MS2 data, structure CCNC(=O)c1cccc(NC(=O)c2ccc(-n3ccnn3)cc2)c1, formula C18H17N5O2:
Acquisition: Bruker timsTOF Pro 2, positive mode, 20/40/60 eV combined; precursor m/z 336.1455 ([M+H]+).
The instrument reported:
[75.024, 5.3] = C6H3+
[76.031, 4.2] = C6H4+
[89.039, 17.8] = C7H5+
[91.055, 3.5]
[104.026, 14.4]
[116.050, 38.2] = C8H6N+
[118.066, 11.2] = C8H8N+
[144.045, 100.0] = C9H6NO+
[166.066, 2.2] = C12H8N+
[167.073, 3.5] = C12H9N+
[191.080, 2.9] = C10H11N2O2+
[195.069, 2.2]
[235.087, 3.6] = C15H11N2O+
[263.083, 55.2]
[265.097, 4.5] = C16H13N2O2+
[291.088, 36.1] = C16H11N4O2+
[308.140, 13.9]
[336.146, 8.9] = C18H18N5O2+
Collision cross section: 179.7
